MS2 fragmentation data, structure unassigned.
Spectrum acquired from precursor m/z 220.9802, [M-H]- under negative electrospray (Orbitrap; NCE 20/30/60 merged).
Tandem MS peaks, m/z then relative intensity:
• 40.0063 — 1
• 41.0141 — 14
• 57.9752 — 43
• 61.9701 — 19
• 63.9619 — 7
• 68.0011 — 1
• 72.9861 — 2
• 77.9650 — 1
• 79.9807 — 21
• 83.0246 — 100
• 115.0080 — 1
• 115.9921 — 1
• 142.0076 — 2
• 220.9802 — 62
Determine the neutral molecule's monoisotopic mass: 221.9881
Any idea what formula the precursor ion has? C4H5N4O3S2-
Exercise: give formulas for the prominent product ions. 79.9807 H2NO2S-, 63.9619 O2S-, 61.9701 NOS-
What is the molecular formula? C4H6N4O3S2
Ring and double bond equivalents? 4
Which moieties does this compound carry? amide; sulfonamide
Suggested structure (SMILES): CC(=O)Nc1nnc(S(N)(=O)=O)s1
Which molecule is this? acetazolamide
